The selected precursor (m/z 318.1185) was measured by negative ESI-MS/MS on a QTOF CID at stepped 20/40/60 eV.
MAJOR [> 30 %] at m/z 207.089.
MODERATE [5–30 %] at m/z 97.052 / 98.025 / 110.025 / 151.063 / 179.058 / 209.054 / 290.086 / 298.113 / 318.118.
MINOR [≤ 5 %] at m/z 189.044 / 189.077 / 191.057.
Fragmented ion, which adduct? [M-H]-
Give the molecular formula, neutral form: C12H16F3N5O2
What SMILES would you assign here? CCn1cnnc1CNC(=O)C1CC(=O)N(CC(F)(F)F)C1
